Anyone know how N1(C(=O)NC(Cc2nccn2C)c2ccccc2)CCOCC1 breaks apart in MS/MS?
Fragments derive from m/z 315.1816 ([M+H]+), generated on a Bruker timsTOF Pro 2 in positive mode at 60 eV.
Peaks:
81.0451 : 7 C4H5N2+
83.0611 : 8 C4H7N2+
91.0550 : 8 C7H7+
95.0608 : 8 C5H7N2+
96.0686 : 9 C5H8N2+
103.0550 : 9 C8H7+
115.0546 : 12
117.0705 : 7
128.0574 : 3 C5H8N2O2+
130.0661 : 6 C9H8N+
143.0739 : 4
144.0811 : 9
168.0706 : 3 C11H8N2+
169.0769 : 24 C11H9N2+
183.0926 : 21 C12H11N2+
185.1080 : 100 C12H13N2+
Collision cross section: 178.5
